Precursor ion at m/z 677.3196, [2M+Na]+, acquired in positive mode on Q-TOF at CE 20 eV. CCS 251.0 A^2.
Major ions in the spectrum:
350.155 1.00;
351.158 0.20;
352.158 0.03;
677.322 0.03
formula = C17H23F2NO3
